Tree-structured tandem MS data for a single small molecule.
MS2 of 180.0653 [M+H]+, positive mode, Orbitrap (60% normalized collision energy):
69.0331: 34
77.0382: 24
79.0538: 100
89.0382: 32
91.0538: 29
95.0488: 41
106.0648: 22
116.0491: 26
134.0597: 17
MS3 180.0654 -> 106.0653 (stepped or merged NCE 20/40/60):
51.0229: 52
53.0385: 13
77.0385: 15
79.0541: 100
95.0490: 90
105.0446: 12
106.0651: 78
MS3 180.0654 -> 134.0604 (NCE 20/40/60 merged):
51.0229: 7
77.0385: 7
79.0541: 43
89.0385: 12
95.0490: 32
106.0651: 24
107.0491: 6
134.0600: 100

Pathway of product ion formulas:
C9H10NO3+ -(C2H2O3)-> C7H8N+
C9H10NO3+ -(CH2O2)-> C8H8NO+
{"formula": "C9H9NO3", "smiles": "O=C(O)c1cc(C2CC2)[nH]c(=O)c1"}
